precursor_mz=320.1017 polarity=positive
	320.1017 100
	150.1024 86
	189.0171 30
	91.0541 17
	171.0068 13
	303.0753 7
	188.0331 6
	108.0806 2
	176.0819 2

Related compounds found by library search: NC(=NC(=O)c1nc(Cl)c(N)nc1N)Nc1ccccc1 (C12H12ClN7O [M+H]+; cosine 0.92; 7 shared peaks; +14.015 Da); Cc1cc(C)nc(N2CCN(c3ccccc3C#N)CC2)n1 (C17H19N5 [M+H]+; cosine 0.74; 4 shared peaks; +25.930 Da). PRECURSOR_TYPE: [M+H]+. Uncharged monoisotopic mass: 319.0948. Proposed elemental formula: C13H14ClN7O. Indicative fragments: 91.0541 = benzyl/tropylium. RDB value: 10. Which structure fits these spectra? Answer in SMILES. NC(=NCc1ccccc1)NC(=O)c1nc(Cl)c(N)nc1N. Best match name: Benzamil. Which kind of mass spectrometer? Orbitrap ID-X. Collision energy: NCE 20.
